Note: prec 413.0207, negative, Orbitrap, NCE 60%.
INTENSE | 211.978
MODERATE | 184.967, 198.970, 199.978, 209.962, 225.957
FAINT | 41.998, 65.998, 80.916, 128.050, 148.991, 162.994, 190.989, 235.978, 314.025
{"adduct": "[M-H]-", "formula": "C19H12Cl2N4O3", "precursor_ion": "C19H11Cl2N4O3-", "fragments": "184.967 C7H3Cl2N2-; 148.991 C7H2ClN2-", "diagnostic_ions": "41.998 = cyanate", "rdbe": "15", "class": "Benzofuranones", "groups": "lactone; benzene ring; imidazole; pyrazole; aryl chloride", "smiles": "Cc1[nH]n(-c2nc3c(Cl)c(Cl)ccc3[nH]2)c(=O)c1C1OC(=O)c2ccccc21"}
